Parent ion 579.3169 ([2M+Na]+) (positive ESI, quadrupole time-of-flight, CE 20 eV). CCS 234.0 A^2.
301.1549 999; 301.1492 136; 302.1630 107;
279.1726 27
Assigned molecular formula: C15H22N2O3
Molecular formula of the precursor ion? C30H44N4NaO6+
